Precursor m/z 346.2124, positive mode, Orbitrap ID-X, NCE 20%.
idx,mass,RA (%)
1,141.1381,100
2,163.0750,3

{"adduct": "[M+H]+", "fragments": "163.0750 C10H11O2+; 141.1381 C8H17N2+", "formula": "C19H27N3O3", "smiles": "CC1CN2CCCC2CN1C(=O)NCc1ccc2c(c1)OCCCO2"}
